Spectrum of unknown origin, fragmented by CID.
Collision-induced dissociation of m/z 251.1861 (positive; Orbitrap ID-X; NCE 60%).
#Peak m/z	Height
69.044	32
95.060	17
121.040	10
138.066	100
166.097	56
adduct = [M+H]+
formula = C13H22N4O
groups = urea, pyrazole
smiles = C(C)n1nc(C)c(NC(=O)N(CC)C2CC2)c1C
